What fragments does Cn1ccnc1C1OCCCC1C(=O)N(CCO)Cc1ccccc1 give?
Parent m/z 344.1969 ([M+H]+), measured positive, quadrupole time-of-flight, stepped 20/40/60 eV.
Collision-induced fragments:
91.055 21
95.061 3
109.041 5
111.046 10
120.069 3
121.077 6
133.077 2
147.093 9
149.108 3
165.066 5
165.103 3
167.119 9
175.087 5
193.098 100
211.109 13
244.134 8
326.187 18
344.197 58
CCS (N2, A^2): 176.8
